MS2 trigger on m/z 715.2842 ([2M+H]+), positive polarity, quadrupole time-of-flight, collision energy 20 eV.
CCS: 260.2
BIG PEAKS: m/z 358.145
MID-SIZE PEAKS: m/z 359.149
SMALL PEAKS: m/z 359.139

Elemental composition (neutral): C20H20FNO4
RDBE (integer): 11
